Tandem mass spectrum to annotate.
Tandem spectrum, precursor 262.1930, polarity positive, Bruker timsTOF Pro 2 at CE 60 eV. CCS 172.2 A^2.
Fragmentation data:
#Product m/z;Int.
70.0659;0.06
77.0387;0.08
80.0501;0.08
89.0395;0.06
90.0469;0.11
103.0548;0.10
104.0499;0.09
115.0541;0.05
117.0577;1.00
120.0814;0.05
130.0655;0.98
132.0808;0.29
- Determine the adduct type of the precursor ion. [M+H]+
- Elemental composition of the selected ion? C15H24N3O+
- Peak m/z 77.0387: C6H5+
- Composition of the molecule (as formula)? C15H23N3O
- Please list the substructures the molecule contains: amide; tertiary amine; pyridine; piperidine
- Proposed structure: CCCNC(=O)CN1CCC(c2ccncc2)CC1
